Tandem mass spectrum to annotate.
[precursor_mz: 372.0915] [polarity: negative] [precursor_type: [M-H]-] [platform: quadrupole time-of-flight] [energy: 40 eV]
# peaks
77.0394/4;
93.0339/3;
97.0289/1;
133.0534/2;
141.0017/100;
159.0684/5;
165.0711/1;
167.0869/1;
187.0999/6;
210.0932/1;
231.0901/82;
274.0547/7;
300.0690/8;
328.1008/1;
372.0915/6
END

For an [M-H]- ion, the uncharged species has mass 372.0915 + 1.0073 = 373.0988 Da.
Exam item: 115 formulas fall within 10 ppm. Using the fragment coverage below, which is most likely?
C9H15ClF3N9O2 -0.4 ppm, 100%
C19H19NO5S +1.0 ppm, 100%
C19H17ClFN3O2 -1.5 ppm, 100%
C17H21F2NO2S2 +1.6 ppm, 100%
C11H14F2N9O2P +3.1 ppm, 100%
Coverage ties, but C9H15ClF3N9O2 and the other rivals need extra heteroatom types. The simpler C19H19NO5S is right (+1.0 ppm; RDBE 11).
What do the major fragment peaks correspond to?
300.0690 C16H14NO3S-, loss of C3H4O2
274.0547 C14H12NO3S-, loss of C5H6O2
231.0901 C13H13NO3-, loss of C6H5O2S
141.0017 C6H5O2S-, loss of C13H13NO3
77.0394 C6H5-, loss of C13H13NO5S
Annotation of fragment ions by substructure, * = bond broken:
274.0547 *NC(=O)c1cccc(CS(=O)(=O)c2ccccc2)c1
231.0901 *Cc1cccc(C(=O)NC2CC(C(=O)O)C2)c1
141.0017 *S(=O)(=O)c1ccccc1
77.0394 *c1ccccc1
Record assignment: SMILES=O=C(NC1CC(C(=O)O)C1)c1cccc(CS(=O)(=O)c2ccccc2)c1; formula=C19H19NO5S
